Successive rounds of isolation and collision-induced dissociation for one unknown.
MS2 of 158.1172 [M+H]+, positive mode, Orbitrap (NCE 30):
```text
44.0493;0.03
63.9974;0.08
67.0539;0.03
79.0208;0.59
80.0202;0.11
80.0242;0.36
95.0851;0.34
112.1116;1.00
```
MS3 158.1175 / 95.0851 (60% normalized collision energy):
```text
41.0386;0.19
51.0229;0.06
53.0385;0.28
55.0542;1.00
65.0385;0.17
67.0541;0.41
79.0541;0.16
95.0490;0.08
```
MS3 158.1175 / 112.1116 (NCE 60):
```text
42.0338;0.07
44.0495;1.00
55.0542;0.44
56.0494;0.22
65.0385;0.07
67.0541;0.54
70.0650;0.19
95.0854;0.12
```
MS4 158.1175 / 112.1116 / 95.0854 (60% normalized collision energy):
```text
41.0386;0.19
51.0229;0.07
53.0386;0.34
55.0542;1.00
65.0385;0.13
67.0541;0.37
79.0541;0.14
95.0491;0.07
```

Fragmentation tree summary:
C8H16NO2+, minus CH5NO2 gives C7H11+
C8H16NO2+, minus CH2O2 gives C7H14N+, minus H3N gives C7H11+
Q: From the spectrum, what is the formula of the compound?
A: C8H15NO2
Q: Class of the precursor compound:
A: Organic acids and derivatives / Carboxylic acids and derivatives
Q: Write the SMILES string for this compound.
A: CC1CCCCC1(N)C(=O)O
